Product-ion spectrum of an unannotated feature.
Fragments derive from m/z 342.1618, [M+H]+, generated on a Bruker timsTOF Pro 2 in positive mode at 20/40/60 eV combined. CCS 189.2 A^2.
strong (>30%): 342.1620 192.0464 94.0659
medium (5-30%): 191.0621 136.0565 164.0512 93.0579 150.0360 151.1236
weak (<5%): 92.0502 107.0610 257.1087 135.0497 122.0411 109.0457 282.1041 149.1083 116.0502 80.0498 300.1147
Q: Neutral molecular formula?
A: C19H20FN3O2
Q: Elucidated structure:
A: CC(C)N(Cc1cccnc1)C(=O)c1cc2c(cc1F)NC(=O)CC2
